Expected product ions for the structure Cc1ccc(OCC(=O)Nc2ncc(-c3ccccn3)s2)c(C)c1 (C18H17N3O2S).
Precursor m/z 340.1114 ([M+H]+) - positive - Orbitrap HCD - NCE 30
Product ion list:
intense [>30%]: 177.036; 178.044 [C8H8N3S+]; 190.044 [C9H8N3S+]; 219.046
moderate [5-30%]: 176.040; 135.080 [C9H11O+]; 218.039 [C10H8N3OS+]; 340.111 [C18H18N3O2S+]
faint [<5%]: 204.023 [C9H6N3OS+]; 191.051 [C9H9N3S+]
